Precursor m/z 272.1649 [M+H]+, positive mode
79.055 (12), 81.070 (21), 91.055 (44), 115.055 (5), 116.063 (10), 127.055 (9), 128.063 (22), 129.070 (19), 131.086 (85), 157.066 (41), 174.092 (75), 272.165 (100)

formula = C17H21NO2
diagnostic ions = 91.055 = benzyl/tropylium
smiles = O=C(NC1CCC(O)CC1)c1ccc2c(c1)CCC=C2
instrument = Bruker timsTOF Pro 2
collision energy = stepped 20/40/60 eV
ccs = 171.0
